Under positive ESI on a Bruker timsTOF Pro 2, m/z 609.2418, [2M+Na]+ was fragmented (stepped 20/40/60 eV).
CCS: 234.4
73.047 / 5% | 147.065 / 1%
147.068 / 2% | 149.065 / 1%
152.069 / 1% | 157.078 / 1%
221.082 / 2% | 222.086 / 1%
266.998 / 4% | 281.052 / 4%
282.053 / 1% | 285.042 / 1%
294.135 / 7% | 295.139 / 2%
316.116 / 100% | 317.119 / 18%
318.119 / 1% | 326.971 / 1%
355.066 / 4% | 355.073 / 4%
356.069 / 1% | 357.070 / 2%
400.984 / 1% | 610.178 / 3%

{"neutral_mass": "293.1263", "formula": "C15H19NO5", "fragments": "316.116 C15H19NNaO5+", "groups": "carboxylic acid, amide, methoxy, benzene ring, piperidine", "smiles": "COc1ccc(OCC(=O)N2CCCC(C(=O)O)C2)cc1"}
